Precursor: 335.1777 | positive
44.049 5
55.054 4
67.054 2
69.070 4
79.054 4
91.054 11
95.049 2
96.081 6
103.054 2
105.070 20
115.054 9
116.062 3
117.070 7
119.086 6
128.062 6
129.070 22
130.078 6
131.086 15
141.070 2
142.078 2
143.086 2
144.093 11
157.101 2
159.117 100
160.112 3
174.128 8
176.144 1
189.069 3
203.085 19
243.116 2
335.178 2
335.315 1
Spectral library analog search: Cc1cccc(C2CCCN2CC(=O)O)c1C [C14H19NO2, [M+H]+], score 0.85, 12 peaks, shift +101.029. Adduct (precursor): [M+H]+. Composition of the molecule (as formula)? C18H26N2O2S. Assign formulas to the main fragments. 203.085 C8H15N2O2S+; 159.117 C12H15+; 144.093 C11H12+; 131.086 C10H11+; 129.070 C10H9+; 115.054 C9H7+; 105.070 C8H9+; 91.054 C7H7+. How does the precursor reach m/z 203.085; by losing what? C10H12. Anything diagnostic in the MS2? 91.054 = benzyl/tropylium. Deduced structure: Cc1ccccc1C1CC(C)N(S(=O)(=O)CC(C)(C)CC#N)C1. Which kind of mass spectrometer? Orbitrap ID-X, MSn scans merged into one pseudo-MS2. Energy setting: merged NCE 20/30/40/60.
